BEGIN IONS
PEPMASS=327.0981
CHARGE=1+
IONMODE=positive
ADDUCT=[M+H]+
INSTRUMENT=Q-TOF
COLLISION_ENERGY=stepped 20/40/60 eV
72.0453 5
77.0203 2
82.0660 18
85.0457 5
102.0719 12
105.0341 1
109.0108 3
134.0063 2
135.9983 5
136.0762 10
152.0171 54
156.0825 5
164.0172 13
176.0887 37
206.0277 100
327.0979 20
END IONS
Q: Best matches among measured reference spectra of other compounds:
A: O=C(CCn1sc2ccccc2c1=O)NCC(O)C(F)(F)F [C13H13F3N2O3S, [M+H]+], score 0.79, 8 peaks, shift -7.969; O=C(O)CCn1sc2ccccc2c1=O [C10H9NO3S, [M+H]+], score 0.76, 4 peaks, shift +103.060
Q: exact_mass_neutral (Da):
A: 326.0901
Q: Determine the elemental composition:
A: C15H16F2N2O2S
Q: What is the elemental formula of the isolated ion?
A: C15H17F2N2O2S+
Q: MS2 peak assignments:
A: 206.0277 C10H8NO2S+, 176.0887 C8H12F2NO+, 136.0762 C8H10NO+, 102.0719 C5H9FN+, 82.0660 C5H8N+
Q: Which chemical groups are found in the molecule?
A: amide; benzene ring
Q: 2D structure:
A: CC1(NC(=O)CCn2sc3ccccc3c2=O)CC(F)(F)C1
Q: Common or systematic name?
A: N-(3,3-difluoro-1-methylcyclobutyl)-3-(3-oxo-2,3-dihydro-1,2-benzothiazol-2-yl)propanamide
